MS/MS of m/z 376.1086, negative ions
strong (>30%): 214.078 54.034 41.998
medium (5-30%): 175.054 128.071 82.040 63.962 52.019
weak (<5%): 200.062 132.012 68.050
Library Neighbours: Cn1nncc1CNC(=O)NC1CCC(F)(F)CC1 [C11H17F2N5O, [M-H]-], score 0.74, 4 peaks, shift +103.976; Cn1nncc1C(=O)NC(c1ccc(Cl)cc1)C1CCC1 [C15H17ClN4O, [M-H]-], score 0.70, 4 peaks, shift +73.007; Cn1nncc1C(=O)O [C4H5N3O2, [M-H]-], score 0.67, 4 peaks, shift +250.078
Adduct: [M+Cl]-
Candidate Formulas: C15H26ClF2NOS (+0.1 ppm), C21H18F3N (+0.2 ppm), C16H16FN7O (-2.5 ppm), C18H19F4NO (-3.2 ppm); 27 CHNOPSFCl formulas within 5 ppm
Formula: C16H16FN7O
Fragments: 214.078 C12H9FN3-; 54.034 C3H4N-; 41.998 CNO-
Smiles: Cn1nncc1C(=O)NC1CCc2nnc(-c3ccc(F)cc3)n2C1
Instrument: Orbitrap ID-X
Collision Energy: NCE 60
